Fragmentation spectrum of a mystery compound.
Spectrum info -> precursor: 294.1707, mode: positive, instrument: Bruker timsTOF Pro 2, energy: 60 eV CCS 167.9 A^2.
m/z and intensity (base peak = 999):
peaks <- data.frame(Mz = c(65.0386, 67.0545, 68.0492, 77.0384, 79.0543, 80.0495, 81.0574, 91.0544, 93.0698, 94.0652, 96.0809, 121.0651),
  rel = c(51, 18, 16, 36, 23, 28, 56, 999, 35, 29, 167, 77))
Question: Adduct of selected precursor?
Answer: [M+H]+
Question: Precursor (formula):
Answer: C16H24NO4+
Question: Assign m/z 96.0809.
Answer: C6H10N+
Question: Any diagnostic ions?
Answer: 91.0544 = benzyl/tropylium; 77.0384 = phenyl
Question: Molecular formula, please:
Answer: C16H23NO4
Question: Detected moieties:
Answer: amide, alcohol, methoxy, benzene ring, piperidine
Question: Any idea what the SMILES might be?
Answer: COCC1(O)CCN(C(=O)Cc2ccccc2OC)CC1
Question: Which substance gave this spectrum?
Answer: 1-[4-hydroxy-4-(methoxymethyl)piperidin-1-yl]-2-(2-methoxyphenyl)ethan-1-one
